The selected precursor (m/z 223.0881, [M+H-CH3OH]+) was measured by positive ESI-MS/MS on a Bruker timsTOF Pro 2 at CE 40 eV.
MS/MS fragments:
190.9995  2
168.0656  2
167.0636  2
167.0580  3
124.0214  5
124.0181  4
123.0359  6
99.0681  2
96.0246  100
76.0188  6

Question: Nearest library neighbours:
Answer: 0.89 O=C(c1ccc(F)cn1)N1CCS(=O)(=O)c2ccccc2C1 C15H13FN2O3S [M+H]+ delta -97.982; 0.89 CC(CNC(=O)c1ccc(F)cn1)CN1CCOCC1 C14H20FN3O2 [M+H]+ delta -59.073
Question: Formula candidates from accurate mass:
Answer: C12H15FN2O3 (+1.4 ppm), C6H16FN6O2P (+5.5 ppm), C11H20ClFO3 (-5.8 ppm), C12H18N2O2S (-7.3 ppm); 20 CHNOPSFCl formulas within 10 ppm
Question: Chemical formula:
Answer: C12H15FN2O3
Question: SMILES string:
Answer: COCC1CN(C(=O)c2ccc(F)cn2)CCO1
